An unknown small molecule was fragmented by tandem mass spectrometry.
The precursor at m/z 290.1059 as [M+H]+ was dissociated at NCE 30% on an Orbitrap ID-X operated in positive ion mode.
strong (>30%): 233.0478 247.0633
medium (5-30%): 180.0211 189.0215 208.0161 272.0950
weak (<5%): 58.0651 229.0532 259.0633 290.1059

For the [M+H]+ case the neutral comes to 290.1059 - 1.0073 = 289.0986 Da.
Accurate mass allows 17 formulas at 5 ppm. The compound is C15H16ClN3O (+1.5 ppm, 9 rings plus double bonds).
Taking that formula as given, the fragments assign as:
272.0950 C15H15ClN3+, loss of water (H2O)
259.0633 C14H12ClN2O+, loss of methylamine (CH5N)
247.0633 C13H12ClN2O+, loss of C2H5N
233.0478 C12H10ClN2O+, loss of C3H7N
189.0215 C10H6ClN2+, loss of C5H11NO
Explained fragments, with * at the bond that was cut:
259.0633 *CCN(CC*)C(=O)c1cc(Cl)c2ccccc2n1
All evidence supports C15H16ClN3O with the connectivity c1ccc2nc(C(=O)N3CCN(C)CC3)cc(Cl)c2c1.
